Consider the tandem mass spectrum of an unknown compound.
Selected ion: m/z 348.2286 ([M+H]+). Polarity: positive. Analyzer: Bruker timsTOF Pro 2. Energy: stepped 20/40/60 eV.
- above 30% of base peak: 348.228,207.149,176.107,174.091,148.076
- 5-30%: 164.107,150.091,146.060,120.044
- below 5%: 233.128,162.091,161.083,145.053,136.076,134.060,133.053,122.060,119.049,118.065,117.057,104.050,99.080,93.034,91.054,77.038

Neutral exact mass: 347.2209. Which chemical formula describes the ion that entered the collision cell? C19H30N3O3+. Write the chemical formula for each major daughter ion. 207.149 C12H19N2O+; 176.107 C11H14NO+; 174.091 C11H12NO+; 148.076 C9H10NO+; 120.044 C7H6NO+. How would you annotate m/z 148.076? C9H10NO+. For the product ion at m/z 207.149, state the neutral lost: C7H11NO2. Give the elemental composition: C19H29N3O3. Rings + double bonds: 7. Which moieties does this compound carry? aniline nitrogen, urea, benzene ring. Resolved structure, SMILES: CCN1CC(CN(C)C(=O)NC(C)C2CCCO2)Oc2ccccc21.
